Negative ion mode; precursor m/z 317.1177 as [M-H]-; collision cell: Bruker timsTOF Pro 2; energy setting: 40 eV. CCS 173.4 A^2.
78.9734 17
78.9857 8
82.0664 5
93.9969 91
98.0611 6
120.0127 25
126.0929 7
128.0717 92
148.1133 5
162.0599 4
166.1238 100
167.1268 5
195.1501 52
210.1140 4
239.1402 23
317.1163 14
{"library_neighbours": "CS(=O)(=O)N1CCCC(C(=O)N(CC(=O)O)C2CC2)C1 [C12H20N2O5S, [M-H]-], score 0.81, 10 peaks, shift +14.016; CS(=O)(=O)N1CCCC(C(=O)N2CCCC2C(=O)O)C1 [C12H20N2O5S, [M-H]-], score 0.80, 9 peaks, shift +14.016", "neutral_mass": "318.1249", "formula": "C13H22N2O5S", "fragments": "195.1501 C11H19N2O-; 166.1238 C10H16NO-; 128.0717 C6H10NO2-; 120.0127 C3H6NO2S-; 93.9969 CH4NO2S-", "groups": "carboxylic acid; amide; sulfonamide; piperidine", "smiles": "CS(=O)(=O)N1CCCC(C(=O)NC2(C(=O)O)CCCC2)C1"}
